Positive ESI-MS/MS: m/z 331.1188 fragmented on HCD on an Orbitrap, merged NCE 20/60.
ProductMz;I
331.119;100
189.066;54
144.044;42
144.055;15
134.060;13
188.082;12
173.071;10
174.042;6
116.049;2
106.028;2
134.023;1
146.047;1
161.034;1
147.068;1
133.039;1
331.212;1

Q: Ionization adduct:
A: [M+H]+
Q: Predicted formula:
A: C19H14N4O2
Q: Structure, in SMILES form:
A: CCc1nc2cc(-c3noc(-c4cccc5[nH]ccc45)n3)ccc2o1
